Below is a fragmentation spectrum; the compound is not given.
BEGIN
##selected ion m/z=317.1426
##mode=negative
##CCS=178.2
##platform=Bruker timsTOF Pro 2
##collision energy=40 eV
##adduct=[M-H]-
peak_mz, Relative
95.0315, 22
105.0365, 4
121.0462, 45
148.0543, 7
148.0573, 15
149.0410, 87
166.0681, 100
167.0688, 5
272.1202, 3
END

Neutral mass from [M-H]-: 317.1426 + 1.0073 = 318.1499 Da.
Formula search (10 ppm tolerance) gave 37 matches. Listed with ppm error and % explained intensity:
C9H19FN10S 0.0 ppm, 99%
C13H20F2N4O3 -1.5 ppm, 100%
C16H19FN4O2 +2.1 ppm, 100%
C11H20ClFN8 +4.8 ppm, 99%
Peak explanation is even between C16H19FN4O2 and C13H20F2N4O3. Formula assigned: C16H19FN4O2 (+2.1 ppm, RDBE 9).
Candidate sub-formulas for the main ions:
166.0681 C9H9FNO-, loss of C7H9N3O
149.0410 C9H6FO-, loss of C7H12N4O
148.0573 C9H7FN-, loss of C7H11N3O2
121.0462 C8H6F-, loss of C8H12N4O2
95.0315 C6H4F-, loss of C10H14N4O2
Structural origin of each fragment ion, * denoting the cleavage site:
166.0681 *C(Cc1ccc(F)cc1)C(N)=O
149.0410 *C(=O)C(*)Cc1ccc(F)cc1
148.0573 *NCC(*)Cc1ccc(F)cc1
121.0462 *C(*)Cc1ccc(F)cc1
The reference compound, Cc1cc(C(=O)NCC(Cc2ccc(F)cc2)C(N)=O)n(C)n1, has the formula C16H19FN4O2.
